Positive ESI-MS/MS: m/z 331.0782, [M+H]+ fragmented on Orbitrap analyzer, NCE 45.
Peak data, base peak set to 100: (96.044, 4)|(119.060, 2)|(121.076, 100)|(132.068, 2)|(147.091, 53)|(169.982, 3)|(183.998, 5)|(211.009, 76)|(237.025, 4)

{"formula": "C16H15ClN4S", "smiles": "Clc1cccc2sc(N3CCN(c4ccccn4)CC3)nc12"}
